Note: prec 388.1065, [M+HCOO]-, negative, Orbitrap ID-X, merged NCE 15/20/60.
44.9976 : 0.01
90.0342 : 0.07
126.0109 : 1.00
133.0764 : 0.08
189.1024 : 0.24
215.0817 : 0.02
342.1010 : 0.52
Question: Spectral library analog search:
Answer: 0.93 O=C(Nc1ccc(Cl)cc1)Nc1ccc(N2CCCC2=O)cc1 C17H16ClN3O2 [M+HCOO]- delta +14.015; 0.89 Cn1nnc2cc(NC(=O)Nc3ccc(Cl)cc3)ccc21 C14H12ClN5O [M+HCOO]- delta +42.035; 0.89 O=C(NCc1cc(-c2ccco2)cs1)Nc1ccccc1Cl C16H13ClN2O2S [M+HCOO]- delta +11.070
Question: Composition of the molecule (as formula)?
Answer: C18H18ClN3O2
Question: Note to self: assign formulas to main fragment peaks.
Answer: 342.1010 C18H17ClN3O2-; 189.1024 C11H13N2O-; 90.0342 C6H4N-
Question: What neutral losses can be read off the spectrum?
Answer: CH2O2 (formic acid from the adduct) to 342.1010
Question: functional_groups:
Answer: lactam, urea, benzene ring, aryl chloride
Question: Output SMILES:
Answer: O=C(Nc1cccc(N2CCCCC2=O)c1)Nc1ccccc1Cl
